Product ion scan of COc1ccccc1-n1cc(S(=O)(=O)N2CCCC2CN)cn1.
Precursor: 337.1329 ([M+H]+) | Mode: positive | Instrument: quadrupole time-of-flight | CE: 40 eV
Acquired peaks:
91.055 (178), 115.055 (381), 120.045 (130), 121.053 (267), 134.061 (1000), 173.072 (643), 175.087 (191), 237.034 (504)
